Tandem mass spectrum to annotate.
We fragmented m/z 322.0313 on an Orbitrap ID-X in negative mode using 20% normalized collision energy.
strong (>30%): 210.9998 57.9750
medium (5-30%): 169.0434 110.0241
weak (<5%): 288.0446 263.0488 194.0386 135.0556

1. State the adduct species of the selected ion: [M-H]-
2. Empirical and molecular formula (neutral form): C13H13N3O3S2
3. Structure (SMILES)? Cc1sc(NC(=S)NC(=O)c2ccco2)c(C(N)=O)c1C
